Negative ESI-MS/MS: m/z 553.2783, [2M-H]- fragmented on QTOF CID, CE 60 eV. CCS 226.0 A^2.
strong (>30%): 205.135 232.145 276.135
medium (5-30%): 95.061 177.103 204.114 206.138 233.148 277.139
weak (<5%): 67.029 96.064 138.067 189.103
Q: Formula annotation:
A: C14H19N3O3
Q: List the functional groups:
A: carboxylic acid, amide, piperidine, pyrazole
Q: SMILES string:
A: CCn1cc(C(=O)N2CCC3(CC2)CC3C(=O)O)cn1
